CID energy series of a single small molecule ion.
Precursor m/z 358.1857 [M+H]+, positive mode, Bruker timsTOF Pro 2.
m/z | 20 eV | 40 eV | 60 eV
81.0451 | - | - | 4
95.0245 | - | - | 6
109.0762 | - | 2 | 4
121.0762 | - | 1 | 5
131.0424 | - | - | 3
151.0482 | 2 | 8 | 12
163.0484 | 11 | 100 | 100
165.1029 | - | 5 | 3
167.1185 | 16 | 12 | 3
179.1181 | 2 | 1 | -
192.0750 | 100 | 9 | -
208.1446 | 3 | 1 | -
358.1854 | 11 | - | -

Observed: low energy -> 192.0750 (C7H9F3N3+) base peak; high energy -> 163.0484 (C6H6F3N2+) base peak.
1. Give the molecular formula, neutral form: C16H22F3N5O
2. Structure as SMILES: FC(F)(F)Cn1ccnc1CNCC1CCOC1c1ccnn1CC
